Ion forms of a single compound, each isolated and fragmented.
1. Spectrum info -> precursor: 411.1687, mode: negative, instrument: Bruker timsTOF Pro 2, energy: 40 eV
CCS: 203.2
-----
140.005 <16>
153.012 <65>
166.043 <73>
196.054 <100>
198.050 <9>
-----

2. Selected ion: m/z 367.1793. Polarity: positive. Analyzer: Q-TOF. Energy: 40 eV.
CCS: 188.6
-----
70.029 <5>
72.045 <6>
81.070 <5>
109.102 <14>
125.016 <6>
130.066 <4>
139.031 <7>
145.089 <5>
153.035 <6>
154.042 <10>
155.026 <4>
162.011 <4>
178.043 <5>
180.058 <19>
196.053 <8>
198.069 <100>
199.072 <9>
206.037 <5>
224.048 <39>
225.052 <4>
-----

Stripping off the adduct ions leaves 366.1705 from 411.1687 as [M+HCOO]-; 366.1720 from 367.1793 as [M+H]+.
FORMULA: C19H27ClN2O3
FRAGMENTS: from the [M+HCOO]- precursor, 196.054 C10H11ClNO-; 166.043 C9H9ClN-; 153.012 C8H6ClO-; 140.005 C7H5ClO-
SMILES: CC1(C)CC(CNC(=O)N2CCOC(c3cccc(Cl)c3)C2)CCO1
